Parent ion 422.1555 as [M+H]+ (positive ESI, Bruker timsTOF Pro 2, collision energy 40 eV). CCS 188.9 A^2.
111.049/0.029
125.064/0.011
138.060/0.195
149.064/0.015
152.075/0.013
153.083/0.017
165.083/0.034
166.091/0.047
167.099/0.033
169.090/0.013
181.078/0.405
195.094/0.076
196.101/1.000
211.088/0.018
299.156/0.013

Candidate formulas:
C22H26Cl2FN3 (-1.3 ppm), C20H24FN3O4S (+2.5 ppm), C20H27ClF3NOS (+6.7 ppm), C25H24FNO2S (-7.0 ppm); 169 CHNOPSFCl formulas within 10 ppm
Identify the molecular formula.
C20H24FN3O4S
Annotate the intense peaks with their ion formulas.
195.094 C10H12FN2O+; 181.078 C9H10FN2O+; 167.099 C9H12FN2+; 165.083 C9H10FN2+
Rings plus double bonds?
10
Substructure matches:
amide, aniline nitrogen, sulfonamide, benzene ring, morpholine, aryl fluoride
Identify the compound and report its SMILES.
CC(=O)NCCc1ccc(S(=O)(=O)Nc2cc(F)cc(N3CCOCC3)c2)cc1
Compound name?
N-[2-(4-{[3-fluoro-5-(morpholin-4-yl)phenyl]sulfamoyl}phenyl)ethyl]acetamide
